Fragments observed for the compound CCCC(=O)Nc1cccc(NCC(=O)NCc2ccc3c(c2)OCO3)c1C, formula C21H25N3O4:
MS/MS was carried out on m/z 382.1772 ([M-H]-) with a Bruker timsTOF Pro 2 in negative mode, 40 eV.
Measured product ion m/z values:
91.0193 38
120.0450 49
121.0283 28
121.0769 25
131.0611 22
133.0767 41
191.1186 29
203.1183 100
CCS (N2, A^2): 197.8
